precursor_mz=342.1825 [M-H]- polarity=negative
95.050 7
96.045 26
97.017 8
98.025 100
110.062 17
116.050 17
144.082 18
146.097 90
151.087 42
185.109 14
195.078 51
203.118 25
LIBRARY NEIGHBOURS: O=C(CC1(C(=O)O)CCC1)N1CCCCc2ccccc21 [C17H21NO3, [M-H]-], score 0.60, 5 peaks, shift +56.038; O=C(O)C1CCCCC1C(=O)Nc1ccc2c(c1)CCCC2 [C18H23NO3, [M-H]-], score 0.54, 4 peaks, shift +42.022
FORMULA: C19H25N3O3
PRECURSOR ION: C19H24N3O3-
RDBE: 9
SMILES: C1CCCc2ccccc2N1C(=O)CNC(=O)CC1CCCC(=O)N1
NAME: N-[2-oxo-2-(2,3,4,5-tetrahydro-1H-1-benzazepin-1-yl)ethyl]-2-(6-oxopiperidin-2-yl)acetamide
INSTRUMENT: Bruker timsTOF Pro 2
COLLISION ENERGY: 40 eV
CCS: 184.5
